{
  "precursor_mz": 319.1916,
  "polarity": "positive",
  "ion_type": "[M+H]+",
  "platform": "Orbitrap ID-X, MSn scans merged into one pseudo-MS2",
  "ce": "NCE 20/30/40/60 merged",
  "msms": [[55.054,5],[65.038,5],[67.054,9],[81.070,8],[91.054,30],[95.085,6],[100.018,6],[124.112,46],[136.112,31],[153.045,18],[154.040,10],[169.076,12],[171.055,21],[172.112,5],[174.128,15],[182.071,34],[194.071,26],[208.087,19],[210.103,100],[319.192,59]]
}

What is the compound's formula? C20H22N4. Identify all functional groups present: tertiary amine, nitrile, benzene ring, pyridine, pyrrolidine. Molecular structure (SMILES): N#Cc1cc(N2CC(N3CC4CCCC4C3)C2)nc2ccccc12.
